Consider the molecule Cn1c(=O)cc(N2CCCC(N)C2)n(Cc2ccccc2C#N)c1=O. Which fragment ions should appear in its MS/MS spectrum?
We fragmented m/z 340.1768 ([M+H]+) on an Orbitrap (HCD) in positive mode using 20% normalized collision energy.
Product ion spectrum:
big peaks (above 30% of base peak): [340.176 [C18H22N5O2+] 323.150 [C18H19N4O2+]]
mid-size peaks (5-30%): [116.049 [C8H6N+] 266.128 [C16H16N3O+] 208.108 [C10H14N3O2+]]
small peaks (below 5%): [283.155 [C16H19N4O+] 84.080 [C5H10N+] 194.092 [C9H12N3O2+]]
